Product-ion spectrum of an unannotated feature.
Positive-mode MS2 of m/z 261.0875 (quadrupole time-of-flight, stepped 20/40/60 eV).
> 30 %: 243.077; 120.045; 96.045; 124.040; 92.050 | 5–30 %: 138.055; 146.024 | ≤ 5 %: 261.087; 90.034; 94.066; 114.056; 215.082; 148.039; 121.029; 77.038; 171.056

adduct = [M+H]+
neutral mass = 260.0797
precursor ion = C13H13N2O4+
fragments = 243.077 C13H11N2O3+; 120.045 C7H6NO+; 96.045 C5H6NO+
neutral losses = H2O (water) to 243.077
formula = C13H12N2O4
rdbe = 9
groups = carboxylic acid, amide, benzene ring
smiles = Cc1cc(CC(=O)Nc2cccc(C(=O)O)c2)no1
